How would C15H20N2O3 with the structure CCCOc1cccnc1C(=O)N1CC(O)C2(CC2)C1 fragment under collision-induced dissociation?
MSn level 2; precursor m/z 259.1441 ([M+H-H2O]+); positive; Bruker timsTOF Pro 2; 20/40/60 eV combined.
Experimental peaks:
```
add_peak(78.0340, 10) <C5H4N+>
add_peak(80.0492, 5) <C5H6N+>
add_peak(91.0543, 5)
add_peak(94.0289, 34) <C5H4NO+>
add_peak(96.0446, 4) <C5H6NO+>
add_peak(96.0807, 8) <C6H10N+>
add_peak(108.0444, 16) <C6H6NO+>
add_peak(117.0574, 9) <C8H7N+>
add_peak(120.0447, 60) <C7H6NO+>
add_peak(122.0241, 11) <C6H4NO2+>
add_peak(122.0593, 5) <C7H8NO+>
add_peak(124.0385, 4) <C6H6NO2+>
add_peak(134.0603, 8) <C8H8NO+>
add_peak(135.0682, 10) <C8H9NO+>
add_peak(136.0758, 44) <C8H10NO+>
add_peak(146.0608, 6) <C9H8NO+>
add_peak(164.0711, 100) <C9H10NO2+>
add_peak(217.0973, 14) <C12H13N2O2+>
add_peak(259.1444, 45) <C15H19N2O2+>
```
CCS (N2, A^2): 158.0
